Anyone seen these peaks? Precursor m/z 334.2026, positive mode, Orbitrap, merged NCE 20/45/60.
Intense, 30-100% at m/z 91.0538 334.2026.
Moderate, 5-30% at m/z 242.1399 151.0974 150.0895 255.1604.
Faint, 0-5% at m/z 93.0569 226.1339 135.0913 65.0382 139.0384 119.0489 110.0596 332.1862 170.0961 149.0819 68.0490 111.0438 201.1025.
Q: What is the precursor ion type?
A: [M+H]+
Q: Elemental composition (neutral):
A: C20H23N5
Q: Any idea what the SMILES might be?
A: c1ccc(Cn2cnnc2C2CCCN(Cc3ccccn3)C2)cc1
Q: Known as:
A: 3-(4-benzyl-4H-1,2,4-triazol-3-yl)-1-(2-pyridylmethyl)piperidine
